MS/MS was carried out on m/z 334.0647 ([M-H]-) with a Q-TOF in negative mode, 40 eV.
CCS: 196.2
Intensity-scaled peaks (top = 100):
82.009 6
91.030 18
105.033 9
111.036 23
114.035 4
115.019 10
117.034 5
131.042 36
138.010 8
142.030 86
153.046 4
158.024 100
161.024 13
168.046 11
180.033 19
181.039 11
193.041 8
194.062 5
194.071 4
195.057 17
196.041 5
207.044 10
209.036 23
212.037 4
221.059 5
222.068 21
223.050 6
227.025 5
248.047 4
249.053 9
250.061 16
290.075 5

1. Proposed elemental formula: C15H11F2N3O4
2. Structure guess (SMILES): Cn1ncc(C(=O)Nc2ccc3oc(C(=O)O)cc3c2)c1C(F)F
